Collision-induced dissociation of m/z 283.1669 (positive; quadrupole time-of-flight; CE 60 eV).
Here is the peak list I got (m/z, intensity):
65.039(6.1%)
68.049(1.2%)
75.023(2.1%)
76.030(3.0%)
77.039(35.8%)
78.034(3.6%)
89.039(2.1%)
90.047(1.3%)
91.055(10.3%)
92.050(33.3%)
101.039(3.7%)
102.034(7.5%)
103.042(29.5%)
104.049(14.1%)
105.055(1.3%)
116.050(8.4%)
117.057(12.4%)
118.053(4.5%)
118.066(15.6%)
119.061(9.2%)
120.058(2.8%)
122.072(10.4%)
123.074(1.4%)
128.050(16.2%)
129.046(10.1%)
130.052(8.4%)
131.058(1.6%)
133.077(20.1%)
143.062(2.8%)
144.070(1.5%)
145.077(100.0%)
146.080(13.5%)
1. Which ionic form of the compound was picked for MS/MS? [M+H]+
2. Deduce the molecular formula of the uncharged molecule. C15H18N6
3. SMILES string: Cn1c(CNC2CCc3ncnn3C2)nc2ccccc21
